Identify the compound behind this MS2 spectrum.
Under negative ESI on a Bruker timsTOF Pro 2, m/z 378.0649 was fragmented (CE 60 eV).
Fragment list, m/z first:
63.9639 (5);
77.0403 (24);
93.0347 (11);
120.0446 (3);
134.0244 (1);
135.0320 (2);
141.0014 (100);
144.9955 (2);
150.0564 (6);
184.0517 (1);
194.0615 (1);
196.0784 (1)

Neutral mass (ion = [M-H]-): 378.0649 + 1.0073 = 379.0722 Da.
Exam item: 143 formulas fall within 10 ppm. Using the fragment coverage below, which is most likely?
C17H17NO7S -1.0 ppm, 100%
C13H13F4N5O2S -1.1 ppm, 100%
C11H18N5O6PS +1.7 ppm, 100%
Equal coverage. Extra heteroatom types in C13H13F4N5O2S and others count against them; C17H17NO7S stands (-1.0 ppm, RDBE 10).
Key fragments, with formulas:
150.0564 C8H8NO2-, loss of C9H8O5S
141.0014 C6H5O2S-, loss of C11H11NO5
120.0446 C7H6NO-, loss of C10H10O6S
93.0347 C6H5O-, loss of C11H11NO6S
77.0403 C6H5-, loss of C11H11NO7S
63.9639 O2S-, loss of C17H16NO5
Explained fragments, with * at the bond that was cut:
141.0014 *S(=O)(=O)c1ccccc1
77.0403 *c1ccccc1
Output: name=4-{3-[(benzenesulfonyl)methyl]furan-2-carbonyl}morpholine-2-carboxylic acid; formula=C17H17NO7S; smiles=O=C(O)C1CN(C(=O)c2occc2CS(=O)(=O)c2ccccc2)CCO1
